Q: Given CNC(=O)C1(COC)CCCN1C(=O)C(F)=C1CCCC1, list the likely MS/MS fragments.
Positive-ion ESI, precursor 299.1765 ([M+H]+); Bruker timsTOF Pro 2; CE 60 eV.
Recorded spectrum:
mz_values = np.array([77.039, 79.054, 82.065, 91.054, 97.045, 99.060, 114.091, 127.056])
intensity_values = np.array([90, 100, 12, 3, 6, 13, 6, 28])
ion = ["C6H5+", "C6H7+", "C5H8N+", "C7H7+", "C6H6F+", "C6H8F+", "C6H12NO+", "C7H8FO+"]
